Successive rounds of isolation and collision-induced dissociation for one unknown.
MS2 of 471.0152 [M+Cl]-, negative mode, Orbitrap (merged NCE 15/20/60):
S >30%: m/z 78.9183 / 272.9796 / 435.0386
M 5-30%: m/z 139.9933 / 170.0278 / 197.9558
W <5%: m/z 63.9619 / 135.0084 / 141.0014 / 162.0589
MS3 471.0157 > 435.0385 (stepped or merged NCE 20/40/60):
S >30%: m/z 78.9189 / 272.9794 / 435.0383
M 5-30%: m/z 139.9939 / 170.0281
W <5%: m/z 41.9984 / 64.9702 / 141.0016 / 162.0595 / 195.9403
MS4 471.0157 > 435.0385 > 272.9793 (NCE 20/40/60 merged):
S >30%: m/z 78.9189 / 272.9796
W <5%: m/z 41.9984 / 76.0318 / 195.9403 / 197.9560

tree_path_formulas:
C19H21BrClN2O3S- -(ClH)-> C19H20BrN2O3S- -(C6H12NO2S)-> C13H8BrNO-
FORMULA: C19H21BrN2O3S
SMILES: CN(C1CCCC1)S(=O)(=O)c1ccc(C(=O)Nc2cccc(Br)c2)cc1
